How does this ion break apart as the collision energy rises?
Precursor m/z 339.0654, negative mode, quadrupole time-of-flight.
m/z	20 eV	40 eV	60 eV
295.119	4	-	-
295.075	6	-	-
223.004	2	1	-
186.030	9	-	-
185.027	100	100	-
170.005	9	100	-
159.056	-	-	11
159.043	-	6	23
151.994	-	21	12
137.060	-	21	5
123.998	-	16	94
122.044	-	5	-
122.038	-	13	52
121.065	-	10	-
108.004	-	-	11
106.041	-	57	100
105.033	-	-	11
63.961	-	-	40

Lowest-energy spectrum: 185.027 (C8H9O3S-) on top. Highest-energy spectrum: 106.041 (C7H6O-) on top.
Which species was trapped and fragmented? [M-H]-
What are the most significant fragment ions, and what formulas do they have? 185.027 C8H9O3S-; 151.994 C7H4O2S-; 137.060 C8H9O2-; 123.998 C6H4OS-; 122.038 C7H6O2-; 121.065 C8H9O-; 106.041 C7H6O-; 105.033 C7H5O-
Neutral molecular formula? C14H16N2O6S
What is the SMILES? CCc1oncc1NS(=O)(=O)c1ccc(OC)c(CC(=O)O)c1
